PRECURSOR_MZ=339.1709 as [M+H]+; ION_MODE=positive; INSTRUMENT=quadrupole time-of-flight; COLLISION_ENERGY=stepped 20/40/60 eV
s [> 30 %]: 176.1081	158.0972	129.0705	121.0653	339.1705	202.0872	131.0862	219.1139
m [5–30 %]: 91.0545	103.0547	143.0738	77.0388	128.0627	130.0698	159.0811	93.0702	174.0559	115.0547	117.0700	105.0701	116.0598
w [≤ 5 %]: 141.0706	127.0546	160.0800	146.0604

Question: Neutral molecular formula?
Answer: C20H22N2O3
Question: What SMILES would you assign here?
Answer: CC(NC(=O)N1CCC2(C1)OCc1ccccc12)c1cccc(O)c1
